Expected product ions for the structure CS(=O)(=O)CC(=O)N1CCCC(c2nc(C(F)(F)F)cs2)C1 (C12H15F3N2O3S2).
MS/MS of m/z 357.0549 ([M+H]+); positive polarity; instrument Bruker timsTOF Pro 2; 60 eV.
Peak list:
m/e	Abundance (%)
208.041	100
165.995	92
188.035	39
180.010	33
206.025	18
204.010	17
160.003	15
235.052	11
